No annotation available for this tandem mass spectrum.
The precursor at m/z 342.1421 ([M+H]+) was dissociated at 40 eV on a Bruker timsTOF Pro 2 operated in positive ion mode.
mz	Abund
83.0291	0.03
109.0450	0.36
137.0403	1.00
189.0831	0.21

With [M+H]+ as the ion type, we get M = 342.1421 - 1.0073 = 341.1348.
Mass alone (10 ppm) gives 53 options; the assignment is C19H17F2N3O, error +2.5 ppm, RDBE 12.
Explained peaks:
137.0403 C8H6FO+, loss of C11H12FN3
109.0450 C7H6F+, loss of C12H12FN3O; fluorobenzyl
Putative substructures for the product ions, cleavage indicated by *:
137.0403 *C(=O)c1ccc(CF)cc1
109.0450 *c1ccc(CF)cc1
Our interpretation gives 4-(fluoromethyl)-N-{2-[1-(4-fluorophenyl)-1H-pyrazol-3-yl]ethyl}benzamide (C19H17F2N3O): c1cc(CCNC(=O)c2ccc(CF)cc2)nn1-c1ccc(F)cc1
